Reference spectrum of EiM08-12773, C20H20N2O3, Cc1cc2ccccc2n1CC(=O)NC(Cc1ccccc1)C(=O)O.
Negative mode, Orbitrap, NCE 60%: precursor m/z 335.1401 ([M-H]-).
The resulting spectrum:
{"mz_array": [41.9979,72.0083,91.0545,103.0545,129.0573,130.0651,142.0651,144.0806,147.0439,164.0703], "intensity_array": [26,45,7,3,17,54,4,6,100,33], "label": ["CNO-","C2H2NO2-","C7H7-","C8H7-","C9H7N-","C9H8N-","C10H8N-","C10H10N-","C9H7O2-","C9H10NO2-"]}
